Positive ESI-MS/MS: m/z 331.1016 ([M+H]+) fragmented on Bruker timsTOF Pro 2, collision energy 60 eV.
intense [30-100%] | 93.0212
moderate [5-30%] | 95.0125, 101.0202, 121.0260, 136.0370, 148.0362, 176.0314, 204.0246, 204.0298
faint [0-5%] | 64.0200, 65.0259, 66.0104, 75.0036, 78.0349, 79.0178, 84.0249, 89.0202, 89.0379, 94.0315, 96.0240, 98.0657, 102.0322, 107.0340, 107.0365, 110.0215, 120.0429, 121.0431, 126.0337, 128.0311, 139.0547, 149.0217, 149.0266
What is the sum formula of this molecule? C13H13F3N4O3. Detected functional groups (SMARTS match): amide, pyridine, trifluoromethyl. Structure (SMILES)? n1oc(C(C)NC(=O)c2ccc(OCC(F)(F)F)nc2)nc1C.
